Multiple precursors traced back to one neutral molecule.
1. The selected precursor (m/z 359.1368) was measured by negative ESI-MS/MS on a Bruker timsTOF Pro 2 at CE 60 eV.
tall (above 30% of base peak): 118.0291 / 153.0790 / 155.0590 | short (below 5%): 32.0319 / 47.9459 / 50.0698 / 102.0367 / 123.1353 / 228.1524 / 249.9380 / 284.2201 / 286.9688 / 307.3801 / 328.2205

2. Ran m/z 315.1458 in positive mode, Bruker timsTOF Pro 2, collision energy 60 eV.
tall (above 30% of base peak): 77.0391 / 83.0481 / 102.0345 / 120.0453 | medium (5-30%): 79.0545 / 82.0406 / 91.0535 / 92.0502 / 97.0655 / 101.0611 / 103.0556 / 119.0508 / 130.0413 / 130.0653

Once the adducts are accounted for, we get 314.1386 from 359.1368 as [M+HCOO]-; 314.1385 from 315.1458 as [M+H]+.
Question: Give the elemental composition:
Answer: C16H18N4O3
Question: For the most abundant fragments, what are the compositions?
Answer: from the [M+H]+ precursor, 120.0453 C7H6NO+, 102.0345 C7H4N+, 97.0655 C6H9O+, 83.0481 C5H7O+, 77.0391 C6H5+
Question: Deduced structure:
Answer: N#Cc1ccccc1OCc1cn(CC2(O)CCCOC2)nn1
